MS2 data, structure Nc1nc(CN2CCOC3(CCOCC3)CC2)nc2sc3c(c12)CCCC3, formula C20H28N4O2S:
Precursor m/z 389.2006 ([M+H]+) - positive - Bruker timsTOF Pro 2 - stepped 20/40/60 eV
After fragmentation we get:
**major** 389.2030,291.1288,218.0759
**moderate** 201.0493
**minor** 279.1285,220.0912,191.0650,189.0489,177.0492,176.0542,160.0225
Ion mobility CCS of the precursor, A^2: 198.6
